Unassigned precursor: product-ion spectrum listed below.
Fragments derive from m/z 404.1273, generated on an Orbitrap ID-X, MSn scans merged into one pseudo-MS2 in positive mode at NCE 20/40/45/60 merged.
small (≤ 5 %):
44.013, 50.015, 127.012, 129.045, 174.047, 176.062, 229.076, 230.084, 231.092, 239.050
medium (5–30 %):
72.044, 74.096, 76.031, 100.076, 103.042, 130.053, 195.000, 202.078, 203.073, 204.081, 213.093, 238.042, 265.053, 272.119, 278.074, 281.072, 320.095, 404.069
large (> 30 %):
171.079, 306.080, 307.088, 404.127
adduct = [M+H]+
formula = C22H18ClN5O
groups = benzene ring; aryl chloride
smiles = c12ccccc1C(c1ccc(Cl)cc1)=CC(Cc1nnc(C)o1)c1nnc(C)n1-2
name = BET-BAY 002
